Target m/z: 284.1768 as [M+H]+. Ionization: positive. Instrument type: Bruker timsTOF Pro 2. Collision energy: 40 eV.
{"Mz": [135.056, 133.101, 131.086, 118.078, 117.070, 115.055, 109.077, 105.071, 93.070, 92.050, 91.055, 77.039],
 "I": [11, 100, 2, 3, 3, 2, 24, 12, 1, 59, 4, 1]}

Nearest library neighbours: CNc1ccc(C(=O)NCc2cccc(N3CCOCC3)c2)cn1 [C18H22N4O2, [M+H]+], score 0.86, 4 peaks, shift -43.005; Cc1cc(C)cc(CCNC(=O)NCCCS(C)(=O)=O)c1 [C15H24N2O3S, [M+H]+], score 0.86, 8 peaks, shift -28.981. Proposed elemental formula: C17H21N3O. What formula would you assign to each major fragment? 133.101 C10H13+, 109.077 C6H9N2+, 92.050 C6H6N+. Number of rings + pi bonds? 9. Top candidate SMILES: C(=O)(NCc1ccccn1)NCc1c(C)cc(C)cc1C.
